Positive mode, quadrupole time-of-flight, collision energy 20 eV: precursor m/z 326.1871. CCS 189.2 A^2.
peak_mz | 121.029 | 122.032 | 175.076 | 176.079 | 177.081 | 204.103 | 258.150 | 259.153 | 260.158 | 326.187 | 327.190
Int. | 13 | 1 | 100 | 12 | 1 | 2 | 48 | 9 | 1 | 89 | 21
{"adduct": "[M+H]+", "formula": "C19H23N3O2", "precursor_ion": "C19H24N3O2+", "smiles": "O=C(c1ccc(OCC2CC2)cc1)N1CCCC(n2ccnc2)C1"}
